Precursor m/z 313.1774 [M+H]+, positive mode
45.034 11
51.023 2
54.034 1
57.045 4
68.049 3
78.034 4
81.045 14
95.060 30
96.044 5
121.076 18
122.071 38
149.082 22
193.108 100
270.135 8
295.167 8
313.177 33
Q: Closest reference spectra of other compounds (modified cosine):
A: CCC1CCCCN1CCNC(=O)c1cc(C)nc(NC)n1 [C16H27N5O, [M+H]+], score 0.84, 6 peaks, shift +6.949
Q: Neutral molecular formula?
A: C16H20N6O
Q: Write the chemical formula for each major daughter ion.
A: 193.108 C9H13N4O+, 122.071 C6H8N3+, 95.060 C5H7N2+
Q: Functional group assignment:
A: amide; pyridine; piperazine; pyrimidine
Q: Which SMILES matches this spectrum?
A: N1(C(=O)c2cc(C)nc(NC)n2)CCN(c2ccccn2)CC1
Q: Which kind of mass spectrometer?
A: Orbitrap ID-X, MSn scans merged into one pseudo-MS2
Q: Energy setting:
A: merged NCE 20/30/40/60
